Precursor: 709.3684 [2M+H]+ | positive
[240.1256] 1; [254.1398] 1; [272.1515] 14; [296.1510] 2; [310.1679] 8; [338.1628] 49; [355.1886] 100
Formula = C18H22N6O2
Precursor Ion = C36H45N12O4+
Fragments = 355.1886 C18H23N6O2+, 338.1628 C18H20N5O2+, 272.1515 C14H18N5O+
Smiles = Cn1c(-c2cn(C)c3ccccc23)nnc1N1CCOC(CC(N)=O)C1
Name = 2-{4-[4-methyl-5-(1-methyl-1H-indol-3-yl)-4H-1,2,4-triazol-3-yl]morpholin-2-yl}acetamide
Instrument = Bruker timsTOF Pro 2
Collision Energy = 60 eV
Ccs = 259.4
